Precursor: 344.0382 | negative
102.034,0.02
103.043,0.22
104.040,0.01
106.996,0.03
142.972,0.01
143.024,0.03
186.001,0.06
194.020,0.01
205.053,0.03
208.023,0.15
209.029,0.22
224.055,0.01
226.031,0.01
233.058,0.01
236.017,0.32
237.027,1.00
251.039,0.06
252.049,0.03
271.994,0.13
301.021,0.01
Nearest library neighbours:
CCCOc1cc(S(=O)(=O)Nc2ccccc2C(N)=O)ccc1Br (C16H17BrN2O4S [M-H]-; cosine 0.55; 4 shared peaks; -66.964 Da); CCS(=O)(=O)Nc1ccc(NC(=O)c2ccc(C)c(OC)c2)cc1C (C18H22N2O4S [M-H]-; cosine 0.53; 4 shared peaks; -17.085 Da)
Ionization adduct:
[M-H]-
What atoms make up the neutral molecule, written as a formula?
C15H12ClN5OS
Predicted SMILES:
CSc1ccc(Cl)c(C(=O)Nc2ccc(-c3nnn[nH]3)cc2)c1
Instrument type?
Bruker timsTOF Pro 2
Energy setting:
40 eV
Collision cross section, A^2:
178.5
